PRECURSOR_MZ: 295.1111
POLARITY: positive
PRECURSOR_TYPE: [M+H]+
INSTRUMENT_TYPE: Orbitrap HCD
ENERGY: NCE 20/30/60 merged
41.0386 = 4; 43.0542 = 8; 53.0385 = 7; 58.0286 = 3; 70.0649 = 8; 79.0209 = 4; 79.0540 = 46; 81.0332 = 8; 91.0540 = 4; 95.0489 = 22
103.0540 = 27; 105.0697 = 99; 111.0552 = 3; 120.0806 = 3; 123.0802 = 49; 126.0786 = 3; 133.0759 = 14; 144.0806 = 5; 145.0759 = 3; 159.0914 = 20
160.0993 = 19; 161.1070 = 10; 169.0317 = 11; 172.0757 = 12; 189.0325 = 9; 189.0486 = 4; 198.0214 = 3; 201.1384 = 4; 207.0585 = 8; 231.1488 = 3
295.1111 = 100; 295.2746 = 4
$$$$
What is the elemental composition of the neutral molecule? C14H18N2O3S
Any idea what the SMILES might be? c1cc(S(=O)(=O)Nc2cc(C(C)C)on2)c(C)cc1C
